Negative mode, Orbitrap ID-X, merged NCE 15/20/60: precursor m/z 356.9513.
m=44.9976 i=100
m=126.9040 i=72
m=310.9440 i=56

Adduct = [M+HCOO]-
Neutral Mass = 311.9526
Formula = C8H10ClIN2O
Smiles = CC(CO)Nc1cc(I)c(Cl)cn1
